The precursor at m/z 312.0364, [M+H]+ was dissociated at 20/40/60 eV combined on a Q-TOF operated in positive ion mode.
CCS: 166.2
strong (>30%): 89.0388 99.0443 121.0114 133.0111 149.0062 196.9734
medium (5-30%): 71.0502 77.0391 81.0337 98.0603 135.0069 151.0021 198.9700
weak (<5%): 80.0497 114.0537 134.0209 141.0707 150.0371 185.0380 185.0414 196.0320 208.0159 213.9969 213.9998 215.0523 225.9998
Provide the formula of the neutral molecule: C13H13NO4S2. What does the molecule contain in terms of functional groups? carboxylic acid, sulfonamide, benzene ring, thiophene. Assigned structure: O=C(O)C1CC(NS(=O)(=O)c2csc3ccccc23)C1. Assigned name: 3-(1-benzothiophene-3-sulfonamido)cyclobutane-1-carboxylic acid.
